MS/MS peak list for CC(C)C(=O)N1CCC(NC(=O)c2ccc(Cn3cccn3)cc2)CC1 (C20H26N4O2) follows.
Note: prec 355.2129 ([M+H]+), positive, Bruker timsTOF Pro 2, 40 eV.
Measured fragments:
185.072   100; 157.077   51; 82.065   44; 105.034   15; 146.097   15; 84.081   13; 79.029   8; 285.171   7; 107.024   4; 114.092   4; 134.061   4; 152.107   4; 202.099   4; 119.086   3; 217.135   3; 130.065   3.
Collision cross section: 179.0
